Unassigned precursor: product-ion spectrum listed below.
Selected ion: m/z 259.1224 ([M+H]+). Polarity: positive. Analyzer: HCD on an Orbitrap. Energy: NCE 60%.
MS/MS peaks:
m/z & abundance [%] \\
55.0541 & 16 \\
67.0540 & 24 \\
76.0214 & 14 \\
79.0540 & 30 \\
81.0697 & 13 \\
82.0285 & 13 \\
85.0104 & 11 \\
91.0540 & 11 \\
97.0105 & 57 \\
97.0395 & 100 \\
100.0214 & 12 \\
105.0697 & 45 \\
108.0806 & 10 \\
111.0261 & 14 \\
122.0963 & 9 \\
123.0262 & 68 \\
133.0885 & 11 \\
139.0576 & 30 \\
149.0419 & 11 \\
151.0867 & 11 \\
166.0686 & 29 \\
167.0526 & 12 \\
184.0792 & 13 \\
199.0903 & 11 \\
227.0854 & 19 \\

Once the [M+H]+ adduct is accounted for, M = 259.1224 - 1.0073 = 258.1151 Da.
Candidates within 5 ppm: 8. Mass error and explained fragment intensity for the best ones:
C10H18N4O2S +0.3 ppm, 100%
C8H12F2N8 -0.7 ppm, 32%
C18H14N2 -2.2 ppm, 32%
C7H19FN4O3S -4.1 ppm, 37%
The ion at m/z 151.0867 discriminates the candidates: C10H18N4O2S gives C8H11N2O+, while C7H19FN4O3S offers no subformula.
The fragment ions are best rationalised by C10H18N4O2S (delta +0.3 ppm, RDBE 4).
Major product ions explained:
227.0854 C10H15N2O2S+, loss of H4N2
166.0686 C9H12NS+, loss of CH7N3O2
139.0576 C8H11S+, loss of C2H8N4O2
123.0262 C7H7S+, loss of C3H12N4O2
97.0395 C4H5N2O+, loss of C6H14N2OS
97.0105 C5H5S+, loss of C5H14N4O2
79.0540 C6H7+, loss of C4H12N4O2S
67.0540 C5H7+, loss of C5H12N4O2S
55.0541 C4H7+, loss of C6H12N4O2S
Which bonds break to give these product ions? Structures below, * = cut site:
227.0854 *C(=O)CCCCC1SCC2NC(=O)NC21
97.0395 *CC1NC(=O)NC1*
55.0541 *CCCC*
The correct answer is Biotin hydrazide, C10H18N4O2S, SMILES NNC(=O)CCCCC1SCC2NC(=O)NC21.
Can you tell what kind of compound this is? Organoheterocyclic compounds > Biotin and derivatives
